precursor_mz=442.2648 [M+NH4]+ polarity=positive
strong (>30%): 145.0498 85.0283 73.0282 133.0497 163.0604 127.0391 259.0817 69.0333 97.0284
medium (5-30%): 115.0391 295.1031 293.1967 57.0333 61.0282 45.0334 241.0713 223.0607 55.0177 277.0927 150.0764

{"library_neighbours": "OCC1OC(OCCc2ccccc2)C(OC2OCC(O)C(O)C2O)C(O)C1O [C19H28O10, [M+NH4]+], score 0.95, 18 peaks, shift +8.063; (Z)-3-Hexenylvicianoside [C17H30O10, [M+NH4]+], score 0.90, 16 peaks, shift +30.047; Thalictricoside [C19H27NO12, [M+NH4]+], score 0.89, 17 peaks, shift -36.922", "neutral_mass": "424.2308", "candidate_formulas": "C19H36O10 (+0.3 ppm), C21H30F6N2 (-0.8 ppm), C19H38FN2O3PS (-3.5 ppm); 40 CHNOPSFCl formulas within 5 ppm", "formula": "C19H36O10", "fragments": "259.0817 C11H15O7+, 163.0604 C6H11O5+, 145.0498 C6H9O4+, 133.0497 C5H9O4+, 127.0391 C6H7O3+, 85.0283 C4H5O2+, 73.0282 C3H5O2+, 69.0333 C4H5O+", "class": "Fatty Acyls / Fatty acyl glycosides", "np_class": "Fatty acids / Fatty acyl glycosides / Fatty acyl glycosides of mono- and disaccharides", "smiles": "CCCCCCCCOC1OC(COC2OCC(O)C(O)C2O)C(O)C(O)C1O", "name": "(2R,3R,4S,5S,6R)-2-octoxy-6-[[(2S,3R,4S,5R)-3,4,5-trihydroxyoxan-2-yl]oxymethyl]oxane-3,4,5-triol", "instrument": "Orbitrap ID-X", "collision_energy": "NCE 15/20/60 merged"}
